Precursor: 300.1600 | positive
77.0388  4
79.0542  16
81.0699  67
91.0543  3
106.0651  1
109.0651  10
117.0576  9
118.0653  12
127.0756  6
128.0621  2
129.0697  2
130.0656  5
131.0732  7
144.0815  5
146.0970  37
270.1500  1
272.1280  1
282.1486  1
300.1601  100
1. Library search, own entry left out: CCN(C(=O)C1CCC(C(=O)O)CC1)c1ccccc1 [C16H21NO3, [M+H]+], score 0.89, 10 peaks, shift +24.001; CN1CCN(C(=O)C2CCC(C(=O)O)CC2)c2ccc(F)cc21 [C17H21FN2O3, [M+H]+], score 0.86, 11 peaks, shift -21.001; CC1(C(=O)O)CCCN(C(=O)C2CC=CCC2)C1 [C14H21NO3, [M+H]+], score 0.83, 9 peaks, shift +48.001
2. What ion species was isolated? [M+H]+
3. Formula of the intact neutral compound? C18H21NO3
4. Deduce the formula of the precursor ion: C18H22NO3+
5. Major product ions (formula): 146.0970 C10H12N+, 81.0699 C6H9+, 79.0542 C6H7+
6. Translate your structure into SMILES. O=C(O)C1CCC(C(=O)N2CC3(CC3)c3ccccc32)CC1
7. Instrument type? Bruker timsTOF Pro 2
8. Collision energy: 20/40/60 eV combined
9. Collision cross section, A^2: 175.0
